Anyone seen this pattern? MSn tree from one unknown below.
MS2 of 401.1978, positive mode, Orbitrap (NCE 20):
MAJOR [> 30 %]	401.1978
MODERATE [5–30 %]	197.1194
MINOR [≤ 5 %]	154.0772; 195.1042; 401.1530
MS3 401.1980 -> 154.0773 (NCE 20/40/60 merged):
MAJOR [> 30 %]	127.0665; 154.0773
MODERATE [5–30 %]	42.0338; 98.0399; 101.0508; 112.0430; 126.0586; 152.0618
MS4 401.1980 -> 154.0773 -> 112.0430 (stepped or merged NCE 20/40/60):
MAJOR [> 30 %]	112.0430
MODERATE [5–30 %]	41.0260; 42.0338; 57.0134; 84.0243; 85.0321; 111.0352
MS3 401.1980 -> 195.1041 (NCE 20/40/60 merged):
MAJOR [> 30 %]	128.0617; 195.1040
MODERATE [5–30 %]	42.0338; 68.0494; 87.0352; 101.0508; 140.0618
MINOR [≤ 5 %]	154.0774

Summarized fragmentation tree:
C21H26FN4O3+ -(C14H17NO3)-> C7H9FN3+ -(C2H4N)-> C5H5FN2+
C21H26FN4O3+ -(C12H14O3)-> C9H12FN4+
1. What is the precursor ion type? [M+H]+
2. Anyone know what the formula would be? C21H25FN4O3
3. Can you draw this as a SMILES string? Cc1ncnc(N2CCN(C(=O)COc3cccc4c3OC(C)(C)C4)CC2)c1F
